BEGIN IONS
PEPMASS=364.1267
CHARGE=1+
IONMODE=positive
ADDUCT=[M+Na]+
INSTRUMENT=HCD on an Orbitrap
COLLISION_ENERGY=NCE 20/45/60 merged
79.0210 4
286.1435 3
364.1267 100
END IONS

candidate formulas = C18H19N3O4 (-0.2 ppm), C10H20F5N3O4 (+0.2 ppm), C15H20FN3O5 (-3.6 ppm), C19H20FN3S (+3.8 ppm), C19H15N7 (-4.1 ppm); 29 CHNOPSFCl formulas within 5 ppm
formula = C18H19N3O4
rdbe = 11
smiles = O=C(Cc1ccc2c(c1)OCO2)NCCn1nc2c(cc1=O)CCC2
